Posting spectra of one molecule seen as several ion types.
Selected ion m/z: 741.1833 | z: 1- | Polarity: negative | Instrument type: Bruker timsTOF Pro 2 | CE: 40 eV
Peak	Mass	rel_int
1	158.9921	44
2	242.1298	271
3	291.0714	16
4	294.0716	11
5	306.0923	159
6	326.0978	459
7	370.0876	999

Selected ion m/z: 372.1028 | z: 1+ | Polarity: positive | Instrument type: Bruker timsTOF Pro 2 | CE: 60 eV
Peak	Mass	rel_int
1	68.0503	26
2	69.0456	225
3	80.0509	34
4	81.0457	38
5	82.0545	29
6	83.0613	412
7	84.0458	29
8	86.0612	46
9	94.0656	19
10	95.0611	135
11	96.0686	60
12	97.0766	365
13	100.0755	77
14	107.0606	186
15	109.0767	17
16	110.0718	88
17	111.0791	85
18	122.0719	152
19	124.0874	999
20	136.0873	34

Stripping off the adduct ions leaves 371.0953 from 741.1833 as [2M-H]-; 371.0955 from 372.1028 as [M+H]+.
Q: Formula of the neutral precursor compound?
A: C15H18FN3O5S
Q: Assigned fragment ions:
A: from the [M+H]+ precursor, 124.0874 C6H10N3+, 110.0718 C5H8N3+, 107.0606 C6H7N2+, 97.0766 C5H9N2+, 96.0686 C5H8N2+
Q: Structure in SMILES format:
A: COCCn1nc(C)c(NS(=O)(=O)c2ccc(C(=O)O)cc2F)c1C
